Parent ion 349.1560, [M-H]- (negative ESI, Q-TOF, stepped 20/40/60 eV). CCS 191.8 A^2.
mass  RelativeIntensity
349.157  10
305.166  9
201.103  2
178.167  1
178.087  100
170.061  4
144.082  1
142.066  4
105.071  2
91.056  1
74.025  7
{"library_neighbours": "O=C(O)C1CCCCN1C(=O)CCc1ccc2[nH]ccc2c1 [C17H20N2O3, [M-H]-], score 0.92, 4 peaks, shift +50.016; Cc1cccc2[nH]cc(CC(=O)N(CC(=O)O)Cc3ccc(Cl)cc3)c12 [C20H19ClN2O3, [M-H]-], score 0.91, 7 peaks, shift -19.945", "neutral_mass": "350.1630", "formula": "C21H22N2O3", "smiles": "Cc1ccccc1CN(CC(=O)O)C(=O)Cc1c[nH]c2cccc(C)c12"}
